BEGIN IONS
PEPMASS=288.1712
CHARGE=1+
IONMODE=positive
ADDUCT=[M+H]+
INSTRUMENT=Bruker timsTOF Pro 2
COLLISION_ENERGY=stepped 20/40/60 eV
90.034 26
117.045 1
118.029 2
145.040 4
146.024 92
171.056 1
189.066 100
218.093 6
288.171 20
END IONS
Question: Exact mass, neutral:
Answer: 287.1634
Question: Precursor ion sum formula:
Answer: C16H22N3O2+
Question: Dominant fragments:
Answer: 218.093 C11H12N3O2+; 189.066 C10H9N2O2+; 145.040 C8H5N2O+
Question: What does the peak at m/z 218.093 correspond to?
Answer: C11H12N3O2+
Question: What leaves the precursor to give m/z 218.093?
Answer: C5H10
Question: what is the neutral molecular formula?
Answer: C16H21N3O2
Question: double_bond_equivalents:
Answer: 8
Question: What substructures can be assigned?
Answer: alcohol, aniline nitrogen, benzene ring, pyrimidine
Question: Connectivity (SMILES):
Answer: CC(CNc1nc2ccccc2c(=O)n1CCO)C1CC1
